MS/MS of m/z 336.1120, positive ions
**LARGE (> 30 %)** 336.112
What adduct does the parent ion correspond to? [M+H]+. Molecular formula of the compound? C14H17N5O3S. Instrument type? Orbitrap ID-X. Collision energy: NCE 15.
